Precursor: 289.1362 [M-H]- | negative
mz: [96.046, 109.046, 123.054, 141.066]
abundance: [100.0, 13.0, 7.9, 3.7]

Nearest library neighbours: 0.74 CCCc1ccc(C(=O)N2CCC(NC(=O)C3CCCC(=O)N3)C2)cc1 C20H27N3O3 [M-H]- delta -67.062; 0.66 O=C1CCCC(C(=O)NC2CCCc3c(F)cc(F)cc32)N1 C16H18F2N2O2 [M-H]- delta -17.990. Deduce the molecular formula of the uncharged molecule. C16H19FN2O2. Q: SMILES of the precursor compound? c1(F)ccc2c(c1)CCCC2NC(=O)C1CCCC(=O)N1. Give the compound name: (2R)-N-[(1R)-6-fluoro-1,2,3,4-tetrahydronaphthalen-1-yl]-6-oxopiperidine-2-carboxamide. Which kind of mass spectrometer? Bruker timsTOF Pro 2. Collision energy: 60 eV. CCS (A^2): 171.5.
